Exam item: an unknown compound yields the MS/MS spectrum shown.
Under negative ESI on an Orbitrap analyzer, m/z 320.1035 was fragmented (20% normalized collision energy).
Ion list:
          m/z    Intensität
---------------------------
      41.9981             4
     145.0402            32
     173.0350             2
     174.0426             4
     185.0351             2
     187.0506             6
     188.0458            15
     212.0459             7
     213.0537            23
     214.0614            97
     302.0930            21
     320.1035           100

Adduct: [M-H]-
How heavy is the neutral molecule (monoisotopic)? 321.1113
Report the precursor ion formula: C18H14N3O3-
Peak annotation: 302.0930 C18H12N3O2-; 214.0614 C11H8N3O2-; 213.0537 C11H7N3O2-; 212.0459 C11H6N3O2-; 188.0458 C9H6N3O2-; 187.0506 C10H7N2O2-; 145.0402 C8H5N2O-; 41.9981 CNO-
State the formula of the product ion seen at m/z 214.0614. C11H8N3O2-
What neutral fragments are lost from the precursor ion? H2O (water) to 302.0930
Are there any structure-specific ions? 41.9981 = cyanate
Which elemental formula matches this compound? C18H15N3O3
Number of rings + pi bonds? 13
Molecular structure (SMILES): O=C(NC1COc2ccccc2C1)c1n[nH]c(=O)c2ccccc12
